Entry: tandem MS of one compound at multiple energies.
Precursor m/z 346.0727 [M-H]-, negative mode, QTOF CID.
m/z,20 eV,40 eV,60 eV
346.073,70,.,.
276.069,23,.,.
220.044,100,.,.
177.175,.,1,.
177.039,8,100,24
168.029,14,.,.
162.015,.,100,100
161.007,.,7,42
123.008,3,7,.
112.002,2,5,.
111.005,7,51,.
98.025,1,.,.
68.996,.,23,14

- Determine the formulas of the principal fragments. 276.069 C14H14NO3S-; 220.044 C11H10NO2S-; 161.007 C9H5OS-; 68.996 CF3-
- Neutral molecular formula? C15H16F3NO3S
- Structural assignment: COc1ccc2sc(C(=O)NCCC(O)C(F)(F)F)c(C)c2c1
